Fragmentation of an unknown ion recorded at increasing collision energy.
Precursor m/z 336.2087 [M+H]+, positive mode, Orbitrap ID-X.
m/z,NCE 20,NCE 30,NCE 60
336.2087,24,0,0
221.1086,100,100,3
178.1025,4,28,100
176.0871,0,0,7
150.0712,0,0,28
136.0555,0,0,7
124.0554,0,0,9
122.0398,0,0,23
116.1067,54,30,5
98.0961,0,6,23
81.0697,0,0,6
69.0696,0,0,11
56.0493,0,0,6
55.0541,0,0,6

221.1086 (C12H14FN2O+) dominates at low energy and 178.1025 (C11H13FN+) at high energy.
Question: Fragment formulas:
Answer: 221.1086 C12H14FN2O+; 178.1025 C11H13FN+; 150.0712 C9H9FN+; 122.0398 C7H5FN+; 116.1067 C6H14NO+; 98.0961 C6H12N+; 69.0696 C5H9+
Question: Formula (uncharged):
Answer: C18H26FN3O2
Question: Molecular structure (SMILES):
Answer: O=C(NC1CCCN(c2ccccc2F)C1)N1CCC(C(C)O)C1
